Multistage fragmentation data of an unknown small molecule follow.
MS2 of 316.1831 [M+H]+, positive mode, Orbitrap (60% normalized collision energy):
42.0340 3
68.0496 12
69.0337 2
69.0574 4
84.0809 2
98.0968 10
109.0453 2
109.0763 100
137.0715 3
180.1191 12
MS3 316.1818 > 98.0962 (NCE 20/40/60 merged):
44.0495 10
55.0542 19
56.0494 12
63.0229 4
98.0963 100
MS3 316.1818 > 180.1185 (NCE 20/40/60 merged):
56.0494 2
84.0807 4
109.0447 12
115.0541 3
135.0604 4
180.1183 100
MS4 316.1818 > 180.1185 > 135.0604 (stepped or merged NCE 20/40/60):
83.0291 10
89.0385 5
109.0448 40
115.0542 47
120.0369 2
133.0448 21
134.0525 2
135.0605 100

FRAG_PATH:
C18H23FN3O+ -(C12H11FN2O)-> C6H12N+
C18H23FN3O+ -(C7H8N2O)-> C11H15FN+ -(C2H7N)-> C9H8F+
Question: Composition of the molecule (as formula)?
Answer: C18H22FN3O
Question: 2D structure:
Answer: Cc1n[nH]c(C)c1CC(=O)N1CCC(c2ccccc2F)CC1
